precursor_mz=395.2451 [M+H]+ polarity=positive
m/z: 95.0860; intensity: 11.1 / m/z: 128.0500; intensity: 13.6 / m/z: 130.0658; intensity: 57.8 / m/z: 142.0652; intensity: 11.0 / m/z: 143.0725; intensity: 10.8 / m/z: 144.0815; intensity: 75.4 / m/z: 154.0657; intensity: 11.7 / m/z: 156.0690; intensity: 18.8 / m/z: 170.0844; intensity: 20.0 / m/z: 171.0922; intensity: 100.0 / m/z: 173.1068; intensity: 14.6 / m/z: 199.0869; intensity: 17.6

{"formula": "C23H30N4O2", "fragments": "171.0922 C11H11N2+, 170.0844 C11H10N2+, 130.0658 C9H8N+", "smiles": "CC(=O)N1CCN(C(=O)c2cc(N(C)C)nc3ccccc23)CC12CCCCC2", "name": "1-{4-[2-(dimethylamino)quinoline-4-carbonyl]-1,4-diazaspiro[5.5]undecan-1-yl}ethan-1-one", "instrument": "Bruker timsTOF Pro 2", "collision_energy": "60 eV", "ccs": "197.0"}
